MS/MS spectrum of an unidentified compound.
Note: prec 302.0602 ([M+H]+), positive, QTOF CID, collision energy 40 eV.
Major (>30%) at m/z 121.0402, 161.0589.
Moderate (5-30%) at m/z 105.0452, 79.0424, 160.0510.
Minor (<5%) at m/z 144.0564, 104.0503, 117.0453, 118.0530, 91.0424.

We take [M+H]+, so the intact neutral weighs 302.0602 - 1.0073 = 301.0529 Da.
52 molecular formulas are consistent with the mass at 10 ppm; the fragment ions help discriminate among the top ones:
C14H9ClFN5 -0.4 ppm, 100%
C12H5F2N7O +1.9 ppm, 100%
C14H11N3O3S +2.7 ppm, 100%
C10H11N3O8 -5.6 ppm, 100%
C15H4FN7 +5.7 ppm, 100%
Fragment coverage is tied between C14H11N3O3S and C10H11N3O8; the assignment is C14H11N3O3S (+2.7 ppm, RDBE 11).
MS2 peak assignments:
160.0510 C8H6N3O+, loss of C6H6O2S
144.0564 C8H6N3+, loss of C6H6O3S
117.0453 C7H5N2+, loss of C7H7NO3S
79.0424 C5H5N+, loss of C9H7N2O3S
Product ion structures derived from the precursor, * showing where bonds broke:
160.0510 *Nc1cc(-c2cccnc2)on1
79.0424 *c1cccnc1
Correct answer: O=S(=O)(Nc1cc(-c2cccnc2)on1)c1ccccc1 with formula C14H11N3O3S
